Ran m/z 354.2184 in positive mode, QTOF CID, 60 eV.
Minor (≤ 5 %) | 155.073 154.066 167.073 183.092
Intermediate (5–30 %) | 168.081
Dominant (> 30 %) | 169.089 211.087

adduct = [M+H]+
formula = C21H27N3O2
smiles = C1(C)(C)CN(C(=O)NCc2ccc(-c3ccncc3)cc2)CCC1OC
